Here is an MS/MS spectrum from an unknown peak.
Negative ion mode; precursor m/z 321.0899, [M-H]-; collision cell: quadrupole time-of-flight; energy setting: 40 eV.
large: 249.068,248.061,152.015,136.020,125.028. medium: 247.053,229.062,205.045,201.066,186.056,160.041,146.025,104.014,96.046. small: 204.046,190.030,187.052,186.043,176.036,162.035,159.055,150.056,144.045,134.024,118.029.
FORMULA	C15H15FN2O5
GROUPS	carboxylic acid, amide, benzene ring, aryl fluoride
SMILES	Cc1nc(C)c(C(=O)Nc2ccc(OC(C)C(=O)O)c(F)c2)o1
